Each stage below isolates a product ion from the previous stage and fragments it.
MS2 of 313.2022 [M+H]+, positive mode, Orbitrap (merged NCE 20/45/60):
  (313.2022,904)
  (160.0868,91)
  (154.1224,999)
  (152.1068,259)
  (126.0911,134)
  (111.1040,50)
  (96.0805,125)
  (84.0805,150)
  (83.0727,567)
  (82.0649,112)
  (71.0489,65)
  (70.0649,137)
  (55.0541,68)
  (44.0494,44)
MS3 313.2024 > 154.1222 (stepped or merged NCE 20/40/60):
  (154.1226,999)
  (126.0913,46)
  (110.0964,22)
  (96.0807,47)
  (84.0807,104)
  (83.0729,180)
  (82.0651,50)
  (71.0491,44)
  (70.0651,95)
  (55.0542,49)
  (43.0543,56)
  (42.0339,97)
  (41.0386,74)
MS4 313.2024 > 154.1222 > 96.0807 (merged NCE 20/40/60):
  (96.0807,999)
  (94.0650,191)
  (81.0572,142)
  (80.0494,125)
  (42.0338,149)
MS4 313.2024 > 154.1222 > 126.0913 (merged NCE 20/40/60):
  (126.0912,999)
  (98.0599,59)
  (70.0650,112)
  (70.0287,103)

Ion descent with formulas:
C18H25N4O+ -(C9H9N3)-> C9H16NO+ -(C3H6O)-> C6H10N+
C18H25N4O+ -(C9H9N3)-> C9H16NO+ -(C2H4)-> C7H12NO+
Chemical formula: C18H24N4O. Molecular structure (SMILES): C1CC(Nc2ncnc3ccc(C)cc23)CCN1C1CCOC1.
